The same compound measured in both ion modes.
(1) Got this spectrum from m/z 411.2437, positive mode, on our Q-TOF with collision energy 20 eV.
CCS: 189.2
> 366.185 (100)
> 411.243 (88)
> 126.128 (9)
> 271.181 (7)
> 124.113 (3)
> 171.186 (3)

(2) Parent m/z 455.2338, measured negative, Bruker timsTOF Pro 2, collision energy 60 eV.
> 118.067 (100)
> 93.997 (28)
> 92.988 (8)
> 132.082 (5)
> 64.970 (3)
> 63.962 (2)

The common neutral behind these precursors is 410.2364 from 411.2437 as [M+H]+; 410.2356 from 455.2338 as [M+HCOO]-.
What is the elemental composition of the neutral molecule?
C20H34N4O3S
Can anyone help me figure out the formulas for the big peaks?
from the [M+HCOO]- precursor, 132.082 C9H10N-; 118.067 C8H8N-; 93.997 CH4NO2S-; 92.988 CH3NO2S-; 64.970 HO2S-
Predicted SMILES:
CNS(=O)(=O)Cc1ccc(CNC(=O)NCC2(N(C)C)CCCCCC2)cc1
